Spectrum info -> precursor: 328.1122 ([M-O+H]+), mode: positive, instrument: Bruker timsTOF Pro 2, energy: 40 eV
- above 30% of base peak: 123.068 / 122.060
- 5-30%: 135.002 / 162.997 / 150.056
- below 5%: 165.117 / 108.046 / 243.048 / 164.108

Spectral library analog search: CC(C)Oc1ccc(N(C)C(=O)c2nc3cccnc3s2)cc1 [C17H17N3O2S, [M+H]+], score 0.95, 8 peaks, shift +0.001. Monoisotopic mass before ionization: 343.1009. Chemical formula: C16H22ClNO3S. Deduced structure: CC1CC(C)CN(C(=O)C(C)S(=O)(=O)c2ccccc2Cl)C1. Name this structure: 2-(2-chlorobenzenesulfonyl)-1-(3,5-dimethylpiperidin-1-yl)propan-1-one.
